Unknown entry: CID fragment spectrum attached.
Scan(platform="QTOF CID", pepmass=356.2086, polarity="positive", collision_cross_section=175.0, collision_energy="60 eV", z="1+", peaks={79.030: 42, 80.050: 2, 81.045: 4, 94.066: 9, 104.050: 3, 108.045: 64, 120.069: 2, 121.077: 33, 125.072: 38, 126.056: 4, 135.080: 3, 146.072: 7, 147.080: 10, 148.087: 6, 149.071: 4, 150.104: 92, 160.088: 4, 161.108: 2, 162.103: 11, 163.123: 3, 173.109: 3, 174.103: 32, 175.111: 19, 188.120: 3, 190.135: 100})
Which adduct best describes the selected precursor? [M+H]+. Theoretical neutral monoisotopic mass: 355.2008. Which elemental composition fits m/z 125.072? C6H9N2O+. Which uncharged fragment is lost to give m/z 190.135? C8H10N2O2. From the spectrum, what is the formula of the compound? C19H25N5O2. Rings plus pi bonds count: 10. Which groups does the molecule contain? amide, aniline nitrogen, pyridine, pyrrolidine, pyrimidine. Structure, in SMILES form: CC(=O)NCc1cc(OC2CCN(c3ccnc(C(C)C)n3)C2)ccn1.
